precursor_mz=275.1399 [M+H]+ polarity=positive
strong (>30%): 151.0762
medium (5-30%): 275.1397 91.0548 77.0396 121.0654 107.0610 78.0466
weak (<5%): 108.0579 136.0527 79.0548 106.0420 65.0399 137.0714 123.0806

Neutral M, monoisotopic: 274.1317. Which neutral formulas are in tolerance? C15H18N2O3 (+3.2 ppm), C13H20F2N2S (+4.0 ppm), C9H20F2N2O5 (-5.1 ppm), C10H18F4N2O2 (+8.0 ppm), C15H21ClF2 (+9.6 ppm); 19 CHNOPSFCl formulas within 10 ppm. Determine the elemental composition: C15H18N2O3. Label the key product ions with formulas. 151.0762 C9H11O2+, 91.0548 C7H7+, 77.0396 C6H5+. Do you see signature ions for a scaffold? 91.0548 = benzyl/tropylium; 77.0396 = phenyl. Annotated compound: (6-{[(3,5-dimethoxyphenyl)methyl]amino}pyridin-3-yl)methanol. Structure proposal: COc1cc(CNc2ccc(CO)cn2)cc(OC)c1. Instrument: Bruker timsTOF Pro 2. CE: stepped 20/40/60 eV. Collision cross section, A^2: 166.0.
